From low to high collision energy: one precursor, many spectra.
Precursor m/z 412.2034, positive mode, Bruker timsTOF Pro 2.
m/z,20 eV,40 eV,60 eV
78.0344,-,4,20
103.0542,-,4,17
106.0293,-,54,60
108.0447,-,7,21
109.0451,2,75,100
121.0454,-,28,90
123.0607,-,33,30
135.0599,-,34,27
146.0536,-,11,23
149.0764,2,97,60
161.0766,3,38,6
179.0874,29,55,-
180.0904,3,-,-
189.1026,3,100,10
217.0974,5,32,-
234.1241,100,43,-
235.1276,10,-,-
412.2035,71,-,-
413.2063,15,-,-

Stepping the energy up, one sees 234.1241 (C12H16N3O2+) lose its lead to 109.0451 (C7H6F+).
Selected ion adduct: [M+H]+
Peak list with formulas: 234.1241 C12H16N3O2+; 217.0974 C12H13N2O2+; 189.1026 C11H13N2O+; 179.0874 C11H12FO+; 161.0766 C11H10F+; 149.0764 C10H10F+; 135.0599 C9H8F+; 123.0607 C8H8F+
Formula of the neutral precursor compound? C23H26FN3O3
Putative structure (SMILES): O=C(NC1(c2ccc(F)cc2)CCOCC1)C1CCN(C(=O)c2cccnc2)CC1
